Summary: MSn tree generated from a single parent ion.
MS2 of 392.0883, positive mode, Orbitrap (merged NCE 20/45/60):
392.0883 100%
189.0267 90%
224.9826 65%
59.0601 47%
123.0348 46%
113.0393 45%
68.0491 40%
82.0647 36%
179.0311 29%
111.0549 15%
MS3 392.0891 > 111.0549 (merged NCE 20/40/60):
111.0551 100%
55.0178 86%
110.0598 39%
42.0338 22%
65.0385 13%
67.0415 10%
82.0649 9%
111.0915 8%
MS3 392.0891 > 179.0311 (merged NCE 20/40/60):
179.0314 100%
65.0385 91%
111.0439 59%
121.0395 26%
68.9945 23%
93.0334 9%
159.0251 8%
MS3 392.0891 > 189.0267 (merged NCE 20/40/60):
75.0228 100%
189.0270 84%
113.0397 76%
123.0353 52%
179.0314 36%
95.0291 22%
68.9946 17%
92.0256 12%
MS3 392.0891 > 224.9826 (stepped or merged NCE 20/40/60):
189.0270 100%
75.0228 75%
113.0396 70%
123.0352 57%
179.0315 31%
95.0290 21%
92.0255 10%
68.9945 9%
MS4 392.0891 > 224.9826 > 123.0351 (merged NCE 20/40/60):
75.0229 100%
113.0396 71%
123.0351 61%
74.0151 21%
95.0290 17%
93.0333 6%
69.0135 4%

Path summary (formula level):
C15H17F3N3O4S+ -(C10H10F3NO3S)-> C5H7N2O+
C15H17F3N3O4S+ -(C8H13N3O)-> C7H4F3O3S+
Question: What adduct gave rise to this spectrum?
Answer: [M+H]+
Question: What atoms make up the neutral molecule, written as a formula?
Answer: C15H16F3N3O4S
Question: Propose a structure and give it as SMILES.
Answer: O(c1ccc(S(=O)(=O)N2CCCC(c3nc(C)no3)C2)cc1)C(F)(F)F
Question: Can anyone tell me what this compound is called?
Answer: 3-(3-methyl-1,2,4-oxadiazol-5-yl)-1-[4-(trifluoromethoxy)benzenesulfonyl]piperidine
